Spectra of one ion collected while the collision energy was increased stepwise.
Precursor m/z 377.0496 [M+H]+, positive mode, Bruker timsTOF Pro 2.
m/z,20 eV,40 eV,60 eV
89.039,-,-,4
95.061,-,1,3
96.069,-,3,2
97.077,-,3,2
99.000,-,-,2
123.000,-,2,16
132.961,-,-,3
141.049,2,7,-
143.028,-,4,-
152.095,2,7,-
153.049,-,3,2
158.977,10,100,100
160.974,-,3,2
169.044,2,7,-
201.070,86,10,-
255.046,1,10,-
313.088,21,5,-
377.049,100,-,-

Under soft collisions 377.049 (C15H19Cl2N2O3S+) leads; under hard collisions 158.977 (C7H5Cl2+) leads.
Note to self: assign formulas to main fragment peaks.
201.070 C8H13N2O2S+; 158.977 C7H5Cl2+; 123.000 C5H3N2S+
Neutral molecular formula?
C15H18Cl2N2O3S
Which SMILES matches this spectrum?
COCCn1c(S(=O)(=O)Cc2c(Cl)cccc2Cl)nc(C)c1C
